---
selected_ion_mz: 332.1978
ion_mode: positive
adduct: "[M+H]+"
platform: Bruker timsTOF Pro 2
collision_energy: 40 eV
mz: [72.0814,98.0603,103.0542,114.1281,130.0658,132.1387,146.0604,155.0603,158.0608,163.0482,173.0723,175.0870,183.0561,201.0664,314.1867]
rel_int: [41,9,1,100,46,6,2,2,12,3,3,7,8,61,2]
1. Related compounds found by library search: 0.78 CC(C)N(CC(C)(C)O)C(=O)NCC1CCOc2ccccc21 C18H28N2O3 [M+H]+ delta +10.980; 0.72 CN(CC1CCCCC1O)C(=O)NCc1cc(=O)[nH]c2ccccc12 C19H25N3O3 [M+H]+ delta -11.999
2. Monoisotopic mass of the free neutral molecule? 331.1896
3. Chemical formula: C18H25N3O3
4. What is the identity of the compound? 3-(2-hydroxy-2-methylpropyl)-1-[(2-oxo-1,2-dihydroquinolin-4-yl)methyl]-3-(propan-2-yl)urea
5. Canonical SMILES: CC(C)N(CC(C)(C)O)C(=O)NCc1cc(=O)[nH]c2ccccc12
